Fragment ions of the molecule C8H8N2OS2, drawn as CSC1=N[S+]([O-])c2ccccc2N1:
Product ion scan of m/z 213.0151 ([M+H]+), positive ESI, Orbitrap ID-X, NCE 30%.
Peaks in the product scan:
strong (>30%): 134.047 140.016 [C6H6NOS+] 165.012 [C7H5N2OS+]
medium (5-30%): 74.006 [C2H4NS+]
weak (<5%): 112.021 [C5H6NS+] 124.021 [C6H6NS+] 113.005 96.044 213.015 [C8H9N2OS2+]
